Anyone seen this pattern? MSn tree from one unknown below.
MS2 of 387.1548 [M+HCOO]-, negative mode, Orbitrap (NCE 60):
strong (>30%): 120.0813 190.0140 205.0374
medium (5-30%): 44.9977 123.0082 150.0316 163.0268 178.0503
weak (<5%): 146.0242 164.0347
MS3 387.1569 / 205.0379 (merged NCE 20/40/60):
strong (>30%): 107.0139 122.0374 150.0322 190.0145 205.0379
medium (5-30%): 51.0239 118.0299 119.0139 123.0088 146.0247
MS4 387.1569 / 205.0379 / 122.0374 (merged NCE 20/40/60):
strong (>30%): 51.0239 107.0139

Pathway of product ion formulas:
C20H23N2O6-, minus C10H16NO2 gives C10H7NO4-, minus C3HNO2 gives C7H6O2-
Neutral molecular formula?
C19H22N2O4
What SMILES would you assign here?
COc1ccc(C(=O)NCC(=O)Nc2cc(C)cc(C)c2)cc1OC
